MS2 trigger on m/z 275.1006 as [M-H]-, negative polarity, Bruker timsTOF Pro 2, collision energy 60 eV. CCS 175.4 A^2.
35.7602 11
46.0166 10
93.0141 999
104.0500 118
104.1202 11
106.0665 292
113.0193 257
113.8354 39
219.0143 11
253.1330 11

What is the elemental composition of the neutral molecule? C15H14F2N2O. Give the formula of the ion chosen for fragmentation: C15H13F2N2O-. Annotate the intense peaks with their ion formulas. 113.0193 C6H3F2-; 106.0665 C7H8N-; 104.0500 C7H6N-; 93.0141 C6H2F-. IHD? 9. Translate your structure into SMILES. O=C(NCc1cc(F)cc(F)c1)c1[nH]ccc1C1CC1.
